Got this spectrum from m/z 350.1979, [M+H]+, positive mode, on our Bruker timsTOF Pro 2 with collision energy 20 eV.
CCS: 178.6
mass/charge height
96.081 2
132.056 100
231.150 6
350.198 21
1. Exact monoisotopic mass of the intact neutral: 349.1903
2. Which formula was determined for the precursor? C20H24N5O+
3. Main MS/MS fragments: 231.150 C14H19N2O+; 132.056 C7H6N3+
4. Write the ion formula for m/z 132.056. C7H6N3+
5. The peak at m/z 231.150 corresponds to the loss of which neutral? C6H5N3
6. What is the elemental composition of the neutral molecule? C20H23N5O
7. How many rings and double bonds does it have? 12
8. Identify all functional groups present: amide, tertiary amine, benzene ring, piperidine, imidazole
9. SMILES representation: O=C(NCC1CCCN(Cc2cnc3cnccn23)C1)c1ccccc1
